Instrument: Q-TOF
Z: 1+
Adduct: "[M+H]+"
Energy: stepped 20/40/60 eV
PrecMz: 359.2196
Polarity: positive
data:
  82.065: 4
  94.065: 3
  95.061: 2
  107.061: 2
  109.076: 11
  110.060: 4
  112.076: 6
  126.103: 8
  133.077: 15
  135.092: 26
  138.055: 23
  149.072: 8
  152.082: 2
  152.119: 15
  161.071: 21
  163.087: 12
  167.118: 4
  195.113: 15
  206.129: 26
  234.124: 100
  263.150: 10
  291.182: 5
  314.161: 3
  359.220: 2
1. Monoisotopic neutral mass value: 358.2117
2. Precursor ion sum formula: C18H27N6O2+
3. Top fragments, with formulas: 234.124 C12H16N3O2+; 206.129 C11H16N3O+; 195.113 C10H15N2O2+; 161.071 C9H9N2O+; 152.119 C8H14N3+; 138.055 C7H8NO2+; 135.092 C8H11N2+; 133.077 C8H9N2+
4. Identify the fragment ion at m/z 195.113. C10H15N2O2+
5. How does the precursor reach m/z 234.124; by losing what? C6H11N3
6. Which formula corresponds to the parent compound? C18H26N6O2
7. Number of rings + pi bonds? 9
8. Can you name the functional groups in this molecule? amide, lactam, pyrazole
9. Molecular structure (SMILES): CCN1C(=O)CC(C(=O)N(C)CCn2cccn2)C1c1cnn(C)c1C
